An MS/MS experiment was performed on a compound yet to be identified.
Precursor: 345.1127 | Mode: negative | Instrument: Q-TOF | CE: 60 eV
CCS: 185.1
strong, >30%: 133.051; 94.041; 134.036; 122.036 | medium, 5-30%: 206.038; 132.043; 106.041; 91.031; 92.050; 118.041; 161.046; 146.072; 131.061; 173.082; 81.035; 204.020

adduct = [M-H]-
formula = C17H19ClN4O2
smiles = COC1CC(c2ncn[nH]2)N(CC2=Cc3cc(Cl)ccc3OC2)C1
